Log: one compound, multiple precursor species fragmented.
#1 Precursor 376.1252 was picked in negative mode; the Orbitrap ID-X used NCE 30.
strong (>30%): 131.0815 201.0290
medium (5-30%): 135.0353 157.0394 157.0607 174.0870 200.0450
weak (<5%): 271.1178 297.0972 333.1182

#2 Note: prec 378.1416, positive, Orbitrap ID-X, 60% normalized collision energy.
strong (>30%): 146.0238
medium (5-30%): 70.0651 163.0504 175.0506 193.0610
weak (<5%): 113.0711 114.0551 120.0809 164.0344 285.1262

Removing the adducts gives 377.1325 from 376.1252 as [M-H]-; 377.1343 from 378.1416 as [M+H]+.
formula: C16H19N5O6
fragments: from the [M+H]+ precursor, 175.0506 C9H7N2O2+, 163.0504 C8H7N2O2+, 146.0238 C8H4NO2+, 113.0711 C5H9N2O+, 70.0651 C4H8N+
smiles: NC(=O)NCCCC(NC(=O)Cn1c(=O)[nH]c2ccccc2c1=O)C(=O)O
